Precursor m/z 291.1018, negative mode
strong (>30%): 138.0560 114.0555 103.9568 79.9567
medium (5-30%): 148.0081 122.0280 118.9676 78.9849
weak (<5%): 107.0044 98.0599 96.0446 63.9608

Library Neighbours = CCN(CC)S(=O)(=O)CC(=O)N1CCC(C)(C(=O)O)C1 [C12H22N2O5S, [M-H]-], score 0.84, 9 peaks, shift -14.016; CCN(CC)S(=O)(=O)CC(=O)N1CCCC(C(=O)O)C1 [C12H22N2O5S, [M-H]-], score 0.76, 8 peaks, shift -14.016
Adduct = [M-H]-
Formula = C11H20N2O5S
Fragments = 138.0560 C7H8NO2-; 114.0555 C5H8NO2-; 103.9568 C2O3S-
Smiles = CCN(CC)S(=O)(=O)CC(=O)N1CCC(C(=O)O)C1
Instrument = Bruker timsTOF Pro 2
Collision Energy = 60 eV
Ccs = 184.7
